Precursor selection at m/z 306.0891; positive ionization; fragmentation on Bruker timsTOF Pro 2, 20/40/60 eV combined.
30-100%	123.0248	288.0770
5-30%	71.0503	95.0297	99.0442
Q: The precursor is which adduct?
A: [M+H]+
Q: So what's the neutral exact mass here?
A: 305.0812
Q: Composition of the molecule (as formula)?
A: C14H12FN3O4
Q: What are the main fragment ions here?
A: 288.0770 C14H11FN3O3+; 99.0442 C5H7O2+; 95.0297 C6H4F+
Q: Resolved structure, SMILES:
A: O=C(NC1CC(C(=O)O)C1)c1noc(-c2cccc(F)c2)n1
